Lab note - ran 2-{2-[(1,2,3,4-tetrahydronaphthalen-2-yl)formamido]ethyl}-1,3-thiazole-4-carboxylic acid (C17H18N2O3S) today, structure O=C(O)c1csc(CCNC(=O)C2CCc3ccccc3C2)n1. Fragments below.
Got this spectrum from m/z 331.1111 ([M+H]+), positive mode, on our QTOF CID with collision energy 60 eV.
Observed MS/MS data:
       m/e  abundance
=====================
    91.055        100
   110.007         24
   115.055          9
   116.062         21
   126.001         20
   129.070         19
   131.086         70
   138.002         75
Ion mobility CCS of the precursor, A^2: 173.6
